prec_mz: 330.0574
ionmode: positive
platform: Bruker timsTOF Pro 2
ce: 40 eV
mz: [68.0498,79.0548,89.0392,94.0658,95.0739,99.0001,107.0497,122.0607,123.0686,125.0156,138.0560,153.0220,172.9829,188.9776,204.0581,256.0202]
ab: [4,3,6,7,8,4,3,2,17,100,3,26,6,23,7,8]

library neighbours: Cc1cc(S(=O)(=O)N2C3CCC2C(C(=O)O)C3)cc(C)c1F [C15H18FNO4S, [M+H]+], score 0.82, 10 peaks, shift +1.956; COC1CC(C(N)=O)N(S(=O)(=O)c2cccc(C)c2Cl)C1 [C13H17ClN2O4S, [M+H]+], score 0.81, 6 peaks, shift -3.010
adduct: [M+H]+
candidate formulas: C10H17FNO6PS (+0.9 ppm), C11H11N3O9 (+1.8 ppm), C14H16ClNO4S (+3.9 ppm), C10H18ClFN3O2PS (-8.7 ppm), C8H12F5NO7 (-9.9 ppm); 85 CHNOPSFCl formulas within 10 ppm
formula: C14H16ClNO4S
diagnostic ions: 125.0156 = chlorobenzyl
smiles: Cc1ccc(Cl)c(S(=O)(=O)N2C3CCC2C(C(=O)O)C3)c1
